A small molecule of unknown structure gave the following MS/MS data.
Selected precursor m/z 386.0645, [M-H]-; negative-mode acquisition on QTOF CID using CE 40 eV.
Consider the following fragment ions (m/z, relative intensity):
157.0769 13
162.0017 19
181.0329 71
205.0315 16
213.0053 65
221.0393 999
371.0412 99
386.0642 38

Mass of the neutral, [M-H]- basis: 386.0645 + 1.0073 = 387.0718 Da
Mass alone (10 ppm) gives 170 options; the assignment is C18H17N3O3S2, error +1.7 ppm, RDBE 12.
Peak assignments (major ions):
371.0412 C17H13N3O3S2-, loss of a methyl radical (CH3)
181.0329 C9H9O2S-, loss of C9H7N3OS
Candidate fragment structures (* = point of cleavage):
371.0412 *Oc1ccc(-c2nnc(NS(=O)(=O)c3ccc4c(c3)CCC4)s2)cc1
181.0329 *S(=O)(=O)c1ccc2c(c1)CCC2
Top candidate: N-[5-(4-methoxyphenyl)-1,3,4-thiadiazol-2-yl]-2,3-dihydro-1H-indene-5-sulfonamide, C18H17N3O3S2, SMILES COc1ccc(-c2nnc(NS(=O)(=O)c3ccc4c(c3)CCC4)s2)cc1
